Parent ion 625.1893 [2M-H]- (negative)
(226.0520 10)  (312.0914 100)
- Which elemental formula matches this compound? C14H19NO5S
- What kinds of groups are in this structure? carboxylic acid, methoxy, sulfonamide, benzene ring
- Give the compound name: 4-[(7-methoxy-1,2,3,4-tetrahydroisoquinolin-2-yl)sulfonyl]butanoic acid
- Proposed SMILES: COc1ccc2c(c1)CN(S(=O)(=O)CCCC(=O)O)CC2
- MS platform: Bruker timsTOF Pro 2
- Collision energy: 20 eV
- Collision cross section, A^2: 229.6
